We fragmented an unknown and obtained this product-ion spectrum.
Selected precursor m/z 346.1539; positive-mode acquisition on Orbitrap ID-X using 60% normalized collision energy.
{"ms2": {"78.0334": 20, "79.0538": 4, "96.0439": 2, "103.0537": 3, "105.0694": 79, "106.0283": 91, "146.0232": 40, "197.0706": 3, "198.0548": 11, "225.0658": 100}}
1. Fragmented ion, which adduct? [M+H]+
2. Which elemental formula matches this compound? C21H19N3O2
3. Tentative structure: CC(NC(=O)c1ccccc1NC(=O)c1cccnc1)c1ccccc1
